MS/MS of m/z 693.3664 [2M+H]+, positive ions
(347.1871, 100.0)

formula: C21H22N4O
instrument: Bruker timsTOF Pro 2
collision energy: 20 eV
ccs: 254.7
